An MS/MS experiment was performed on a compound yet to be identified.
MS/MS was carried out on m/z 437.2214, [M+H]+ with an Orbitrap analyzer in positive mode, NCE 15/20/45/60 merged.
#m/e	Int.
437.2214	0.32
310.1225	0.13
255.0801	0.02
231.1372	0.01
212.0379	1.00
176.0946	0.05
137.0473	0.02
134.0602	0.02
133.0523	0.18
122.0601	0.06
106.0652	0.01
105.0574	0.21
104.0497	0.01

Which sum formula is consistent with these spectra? C21H32N4O4S
Putative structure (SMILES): Cc1ccc(C(=O)N2CCN(CC(=O)N3CCCCCC3)CC2)cc1NS(C)(=O)=O
